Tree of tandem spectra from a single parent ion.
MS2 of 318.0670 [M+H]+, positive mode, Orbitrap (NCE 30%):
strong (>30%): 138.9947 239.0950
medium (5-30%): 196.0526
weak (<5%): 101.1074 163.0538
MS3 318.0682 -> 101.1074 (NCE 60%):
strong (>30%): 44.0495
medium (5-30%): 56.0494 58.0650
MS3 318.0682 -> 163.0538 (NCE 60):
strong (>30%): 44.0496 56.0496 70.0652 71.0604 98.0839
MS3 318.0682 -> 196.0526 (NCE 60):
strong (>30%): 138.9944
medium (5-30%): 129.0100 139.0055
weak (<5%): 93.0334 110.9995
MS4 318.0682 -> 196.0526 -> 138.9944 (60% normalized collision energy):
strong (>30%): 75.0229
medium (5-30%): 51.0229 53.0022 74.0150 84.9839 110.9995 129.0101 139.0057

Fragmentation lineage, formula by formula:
C12H17ClN3O3S+ -(C7H4ClNO3S)-> C5H13N2+
C12H17ClN3O3S+ -(C7H6ClNO)-> C5H11N2O2S+
C12H17ClN3O3S+ -(C2H6N2O2S)-> C10H11ClNO+ -(C3H7N)-> C7H4ClO+
What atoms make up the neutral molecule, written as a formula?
C12H16ClN3O3S
What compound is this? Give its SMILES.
NS(=O)(=O)N1CCCN(C(=O)c2ccc(Cl)cc2)CC1
